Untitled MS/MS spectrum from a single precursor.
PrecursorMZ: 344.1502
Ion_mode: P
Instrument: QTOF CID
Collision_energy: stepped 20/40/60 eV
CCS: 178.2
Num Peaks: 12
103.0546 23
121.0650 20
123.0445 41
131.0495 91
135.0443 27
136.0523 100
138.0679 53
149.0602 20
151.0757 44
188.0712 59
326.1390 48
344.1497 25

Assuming [M+H]+, what neutral mass results? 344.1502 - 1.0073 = 343.1429 Da.
Neutral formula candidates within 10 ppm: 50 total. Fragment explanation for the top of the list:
C12H21N7O3S +0.8 ppm, 100%
C19H21NO5 +2.8 ppm, 100%
C17H23F2NO2S +3.4 ppm, 100%
C13H22N5O4P +5.8 ppm, 100%
C12H18FN7O4 +7.3 ppm, 100%
Tie-break: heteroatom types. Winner C19H21NO5 (+2.8 ppm, RDBE 10); runner-up C12H21N7O3S needs more element kinds.
Observed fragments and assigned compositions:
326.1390 C19H20NO4+, loss of water (H2O)
188.0712 C11H10NO2+, loss of C8H12O3
138.0679 C8H10O2+, loss of C11H12NO3
136.0523 C8H8O2+, loss of C11H14NO3
131.0495 C9H7O+, loss of C10H15NO4
Pieces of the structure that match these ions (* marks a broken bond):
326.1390 *C(=O)c1ccc(CCNC(=O)COc2ccc(C)cc2OC)cc1
188.0712 *CC(=O)NCCc1ccc(C(*)=O)cc1
138.0679 *Oc1ccc(C)cc1OC
131.0495 *CCc1ccc(C(*)=O)cc1
The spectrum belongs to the C19H21NO5 compound C(Cc1ccc(C(=O)O)cc1)NC(=O)COc1ccc(C)cc1OC.
